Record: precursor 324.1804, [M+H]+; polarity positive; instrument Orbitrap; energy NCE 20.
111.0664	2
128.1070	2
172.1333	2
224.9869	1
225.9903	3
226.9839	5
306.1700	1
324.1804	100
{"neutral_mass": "323.1733", "formula": "C17H25NO5", "precursor_ion": "C17H26NO5+", "smiles": "COC(=O)c1ccc(OCC(O)CN2CC(C)OC(C)C2)cc1"}
